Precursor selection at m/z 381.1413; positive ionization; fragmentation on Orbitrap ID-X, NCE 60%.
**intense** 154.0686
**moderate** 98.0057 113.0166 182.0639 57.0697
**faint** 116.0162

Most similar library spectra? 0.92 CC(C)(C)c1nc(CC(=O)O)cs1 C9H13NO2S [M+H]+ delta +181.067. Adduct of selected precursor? [M+H]+. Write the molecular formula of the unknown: C17H24N4O2S2. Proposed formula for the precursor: C17H25N4O2S2+. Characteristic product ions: 57.0697 = butyl cation. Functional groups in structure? amide; tertiary amine; morpholine; thiazole. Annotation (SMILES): CC(C)(C)c1nc(CC(=O)Nc2nc(CN3CCOCC3)cs2)cs1.
